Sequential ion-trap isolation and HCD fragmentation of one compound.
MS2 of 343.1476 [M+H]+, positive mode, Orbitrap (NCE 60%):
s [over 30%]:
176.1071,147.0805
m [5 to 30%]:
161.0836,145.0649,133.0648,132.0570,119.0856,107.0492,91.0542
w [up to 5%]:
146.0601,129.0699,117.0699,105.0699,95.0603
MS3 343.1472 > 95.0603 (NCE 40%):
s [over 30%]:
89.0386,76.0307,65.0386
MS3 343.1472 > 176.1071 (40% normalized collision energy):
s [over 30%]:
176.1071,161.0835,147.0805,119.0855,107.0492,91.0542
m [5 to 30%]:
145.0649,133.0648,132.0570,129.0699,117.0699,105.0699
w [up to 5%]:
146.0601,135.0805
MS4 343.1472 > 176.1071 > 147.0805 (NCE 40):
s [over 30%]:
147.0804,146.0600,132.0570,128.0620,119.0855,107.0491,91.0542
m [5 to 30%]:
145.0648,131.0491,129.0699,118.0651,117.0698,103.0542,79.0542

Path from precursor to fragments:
C19H23N2O2S+ -(C14H16O2S)-> C5H7N2+
C19H23N2O2S+ -(C8H9NOS)-> C11H14NO+ -(CH3N)-> C10H11O+
What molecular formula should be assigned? C19H22N2O2S. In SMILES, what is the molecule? CSc1cccc(NC(=O)CN2CCc3ccc(O)cc3CC2)c1.
